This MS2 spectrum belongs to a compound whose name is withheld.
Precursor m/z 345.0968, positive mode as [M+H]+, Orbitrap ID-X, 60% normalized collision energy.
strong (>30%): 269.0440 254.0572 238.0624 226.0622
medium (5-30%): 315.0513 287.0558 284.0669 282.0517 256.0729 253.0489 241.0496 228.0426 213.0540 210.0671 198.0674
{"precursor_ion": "C18H17O7+", "formula": "C18H16O7", "class": "Benzenoids > Anthracenes", "np_class": "Polyketides; Polycyclic aromatic polyketides", "groups": "ketone, phenol, methoxy, benzene ring", "smiles": "COc1cc2c(c(O)c1OC)C(=O)c1c(cc(C)c(O)c1OC)C2=O", "name": "Obtusin"}
